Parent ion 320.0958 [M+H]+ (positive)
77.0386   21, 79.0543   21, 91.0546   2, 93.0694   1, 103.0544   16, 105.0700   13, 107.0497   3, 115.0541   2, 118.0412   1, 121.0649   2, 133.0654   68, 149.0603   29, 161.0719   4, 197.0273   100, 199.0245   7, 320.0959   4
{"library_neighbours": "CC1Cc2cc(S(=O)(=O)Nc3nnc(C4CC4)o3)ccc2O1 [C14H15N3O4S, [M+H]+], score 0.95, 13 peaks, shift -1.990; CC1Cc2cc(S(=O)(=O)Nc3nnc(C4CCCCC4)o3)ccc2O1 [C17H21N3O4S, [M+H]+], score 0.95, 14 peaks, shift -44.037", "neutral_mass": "319.0878", "candidate_formulas": "C9H17N7O2S2 (0.0 ppm), C16H17NO4S (+2.2 ppm), C13H15F2NO6 (+5.6 ppm), C13H19Cl2N3O2 (+9.7 ppm); 59 CHNOPSFCl formulas within 10 ppm", "formula": "C16H17NO4S", "smiles": "CC(NS(=O)(=O)c1ccc2c(c1)OCCO2)c1ccccc1", "name": "N-(1-phenylethyl)-2,3-dihydro-1,4-benzodioxine-6-sulfonamide", "instrument": "Bruker timsTOF Pro 2", "collision_energy": "stepped 20/40/60 eV", "ccs": "174.4"}
